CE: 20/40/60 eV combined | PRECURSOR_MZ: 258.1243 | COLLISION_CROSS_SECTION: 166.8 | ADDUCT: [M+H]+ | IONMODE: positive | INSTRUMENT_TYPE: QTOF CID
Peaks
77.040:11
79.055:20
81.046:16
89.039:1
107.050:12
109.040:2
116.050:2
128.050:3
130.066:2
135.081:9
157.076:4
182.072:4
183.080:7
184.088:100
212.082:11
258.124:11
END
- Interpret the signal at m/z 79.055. C6H7+
- Determine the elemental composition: C14H15N3O2
- From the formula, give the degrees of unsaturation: 9
- What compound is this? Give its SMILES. N(C(=O)C(OCC)c1ccccc1)c1cnccn1
